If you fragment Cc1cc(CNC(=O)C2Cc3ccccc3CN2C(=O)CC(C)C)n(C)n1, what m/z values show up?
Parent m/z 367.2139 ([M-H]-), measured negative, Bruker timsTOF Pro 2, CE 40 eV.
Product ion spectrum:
mz: 283.157, int: 1.00
mz: 132.081, int: 0.42
mz: 256.145, int: 0.27
mz: 130.066, int: 0.26
mz: 95.062, int: 0.25
mz: 115.054, int: 0.11
mz: 158.061, int: 0.10
mz: 160.077, int: 0.06
mz: 281.140, int: 0.06
mz: 116.050, int: 0.05
mz: 266.131, int: 0.05
mz: 179.094, int: 0.05
mz: 100.077, int: 0.04
mz: 152.083, int: 0.04
mz: 242.119, int: 0.04
mz: 198.128, int: 0.04
mz: 128.050, int: 0.03
mz: 166.098, int: 0.03
